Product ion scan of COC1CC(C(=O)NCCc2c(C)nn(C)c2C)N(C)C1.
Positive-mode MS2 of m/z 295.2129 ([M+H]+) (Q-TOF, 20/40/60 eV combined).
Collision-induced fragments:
mid-size peaks: 137.108 [C8H13N2+]
big peaks: 82.066 [C5H8N+] 114.092 [C6H12NO+] 295.213 [C15H27N4O2+]
CCS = 167.9
